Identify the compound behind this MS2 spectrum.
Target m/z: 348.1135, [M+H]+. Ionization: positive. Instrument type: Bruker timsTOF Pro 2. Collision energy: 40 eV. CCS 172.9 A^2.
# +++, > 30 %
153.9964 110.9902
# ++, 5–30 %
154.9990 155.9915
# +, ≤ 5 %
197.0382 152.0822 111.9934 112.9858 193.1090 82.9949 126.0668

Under [M+H]+, neutral M equals 348.1135 - 1.0073 = 347.1062 Da.
Elemental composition C15H17N5O3S (+2.9 ppm, RDBE 10), picked from 82 formulas within 10 ppm.
MS2 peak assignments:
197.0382 C8H9N2O2S+, loss of C7H9N3O
155.9915 C9H2NS+, loss of C6H16N4O3
153.9964 C6H4NO2S+, loss of C9H14N4O
110.9902 C5H3OS+, loss of C10H15N5O2
The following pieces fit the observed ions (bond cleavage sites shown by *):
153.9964 *C(=O)c1ccc(C(N)=O)s1
Our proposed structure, COc1ccnc(N2CCN(C(=O)c3ccc(C(N)=O)s3)CC2)n1, matches the formula C15H17N5O3S.
